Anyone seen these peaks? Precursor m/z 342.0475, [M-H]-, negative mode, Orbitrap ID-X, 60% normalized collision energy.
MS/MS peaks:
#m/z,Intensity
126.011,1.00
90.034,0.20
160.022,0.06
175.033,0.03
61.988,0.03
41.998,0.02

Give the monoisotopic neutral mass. 343.0546
Elemental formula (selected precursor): C17H13ClN3OS-
Give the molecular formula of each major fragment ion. 90.034 C6H4N-
Propose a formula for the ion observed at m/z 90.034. C6H4N-
Which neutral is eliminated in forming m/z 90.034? C11H9ClN2OS
Signature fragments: 41.998 = cyanate
Top-ranked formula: C17H14ClN3OS
IHD? 12
Which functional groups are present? urea; benzene ring; pyridine; thiophene; aryl chloride
Putative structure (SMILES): O=C(NCc1ccnc(-c2cccs2)c1)Nc1ccccc1Cl
